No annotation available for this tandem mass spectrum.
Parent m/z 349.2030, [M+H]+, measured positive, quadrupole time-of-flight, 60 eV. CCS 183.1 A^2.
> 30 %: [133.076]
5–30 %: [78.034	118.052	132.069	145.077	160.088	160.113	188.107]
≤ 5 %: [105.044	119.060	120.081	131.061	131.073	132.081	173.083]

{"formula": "C21H24N4O", "smiles": "Cc1nc2ccccn2c1CNC(C)c1ccc2c(c1)C(C)(C)C(=O)N2"}
